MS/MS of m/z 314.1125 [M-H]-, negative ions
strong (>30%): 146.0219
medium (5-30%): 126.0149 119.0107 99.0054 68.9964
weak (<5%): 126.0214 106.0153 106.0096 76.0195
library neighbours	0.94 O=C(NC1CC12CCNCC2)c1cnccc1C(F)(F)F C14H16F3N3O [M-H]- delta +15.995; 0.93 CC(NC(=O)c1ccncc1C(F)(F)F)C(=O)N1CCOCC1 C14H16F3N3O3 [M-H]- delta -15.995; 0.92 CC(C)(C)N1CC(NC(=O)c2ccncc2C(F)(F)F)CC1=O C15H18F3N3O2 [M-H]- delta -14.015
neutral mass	315.1195
formula	C14H16F3N3O2
groups	amide; pyridine; pyrrolidine; trifluoromethyl
smiles	O=C(NCCC(=O)N1CCCC1)c1cnccc1C(F)(F)F
name	N-[3-oxo-3-(pyrrolidin-1-yl)propyl]-4-(trifluoromethyl)pyridine-3-carboxamide
instrument	Bruker timsTOF Pro 2
collision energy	60 eV
ccs	167.3
